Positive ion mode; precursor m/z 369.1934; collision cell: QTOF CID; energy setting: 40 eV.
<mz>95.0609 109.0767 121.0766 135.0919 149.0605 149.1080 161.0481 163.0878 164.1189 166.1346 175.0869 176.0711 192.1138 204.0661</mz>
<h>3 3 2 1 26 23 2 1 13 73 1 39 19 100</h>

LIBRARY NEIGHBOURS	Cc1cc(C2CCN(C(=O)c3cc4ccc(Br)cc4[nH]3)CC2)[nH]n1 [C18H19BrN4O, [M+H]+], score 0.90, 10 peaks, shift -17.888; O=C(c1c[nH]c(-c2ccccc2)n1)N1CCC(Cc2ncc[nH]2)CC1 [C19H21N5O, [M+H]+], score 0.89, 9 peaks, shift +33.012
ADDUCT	[M+H]+
CANDIDATE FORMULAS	C12H29ClN8OS (-3.3 ppm), C20H24N4O3 (+3.5 ppm), C20H24F4N2 (-3.9 ppm), C25H24N2O (-7.4 ppm); 56 CHNOPSFCl formulas within 10 ppm
FORMULA	C20H24N4O3
SMILES	COc1cc2cc(C(=O)N3CCC(c4cc(C)n[nH]4)CC3)[nH]c2cc1OC
